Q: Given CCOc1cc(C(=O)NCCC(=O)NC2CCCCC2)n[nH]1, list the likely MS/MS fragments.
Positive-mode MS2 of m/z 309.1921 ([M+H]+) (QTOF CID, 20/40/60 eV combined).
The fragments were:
DOMINANT | 139.051 [C6H7N2O2+],210.088 [C9H12N3O3+],111.020 [C4H3N2O2+],168.078 [C7H10N3O2+]
INTERMEDIATE | 309.193 [C15H25N4O3+],154.123 [C9H16NO+],209.103 [C9H13N4O2+]
MINOR | 100.112 [C6H14N+],72.044 [C3H6NO+],156.077 [C6H10N3O2+],83.086 [C6H11+]
CCS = 182.9
